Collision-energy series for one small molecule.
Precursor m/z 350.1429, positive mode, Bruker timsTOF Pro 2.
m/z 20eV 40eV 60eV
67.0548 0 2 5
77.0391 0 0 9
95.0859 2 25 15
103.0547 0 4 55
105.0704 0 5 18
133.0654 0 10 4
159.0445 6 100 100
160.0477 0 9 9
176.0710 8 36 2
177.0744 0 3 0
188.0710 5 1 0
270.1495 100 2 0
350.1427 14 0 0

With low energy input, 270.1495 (C17H20NO2+) is the prominent product ion; with high energy input, 159.0445 (C10H7O2+) is.
What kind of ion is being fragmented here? [M+H]+. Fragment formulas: 270.1495 C17H20NO2+; 176.0710 C10H10NO2+; 159.0445 C10H7O2+; 105.0704 C8H9+; 103.0547 C8H7+; 95.0859 C7H11+. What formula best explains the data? C18H23NO4S. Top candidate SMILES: Cc1cccc2oc(C(=O)NCC3(S(C)(=O)=O)CCCCC3)cc12.
